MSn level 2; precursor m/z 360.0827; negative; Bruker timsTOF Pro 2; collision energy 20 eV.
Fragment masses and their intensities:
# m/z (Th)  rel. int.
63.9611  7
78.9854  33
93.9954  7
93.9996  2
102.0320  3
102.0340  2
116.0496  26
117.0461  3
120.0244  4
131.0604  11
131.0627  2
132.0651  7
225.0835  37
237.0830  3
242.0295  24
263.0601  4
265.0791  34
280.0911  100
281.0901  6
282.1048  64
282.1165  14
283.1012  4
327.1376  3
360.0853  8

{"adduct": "[M-H]-", "neutral_mass": "361.0896", "precursor_ion": "C17H15FN3O3S-", "fragments": "282.1048 C16H13FN3O-; 265.0791 C16H10FN2O-; 225.0835 C14H10FN2-; 116.0496 C8H6N-; 78.9854 CH3O2S-", "formula": "C17H16FN3O3S", "rdbe": "11", "groups": "amide, aniline nitrogen, nitrile, sulfonamide, benzene ring, aryl fluoride", "smiles": "CS(=O)(=O)N(CC(=O)NCc1ccc(F)cc1)c1ccc(C#N)cc1", "name": "2-[N-(4-cyanophenyl)methanesulfonamido]-N-[(4-fluorophenyl)methyl]acetamide"}
